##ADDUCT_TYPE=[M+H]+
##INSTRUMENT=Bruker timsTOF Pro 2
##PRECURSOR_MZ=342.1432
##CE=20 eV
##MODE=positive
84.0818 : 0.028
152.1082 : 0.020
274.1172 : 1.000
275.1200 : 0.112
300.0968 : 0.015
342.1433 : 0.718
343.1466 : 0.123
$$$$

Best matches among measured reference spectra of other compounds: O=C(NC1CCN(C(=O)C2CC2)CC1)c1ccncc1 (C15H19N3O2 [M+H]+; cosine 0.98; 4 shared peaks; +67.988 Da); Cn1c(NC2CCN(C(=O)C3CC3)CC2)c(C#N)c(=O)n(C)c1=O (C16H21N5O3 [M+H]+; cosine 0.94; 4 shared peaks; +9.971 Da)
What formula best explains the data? C16H18F3N3O2
Elemental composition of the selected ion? C16H19F3N3O2+
Suggested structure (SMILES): O=C(NC1CCN(C(=O)C2CC2)CC1)c1cccnc1C(F)(F)F
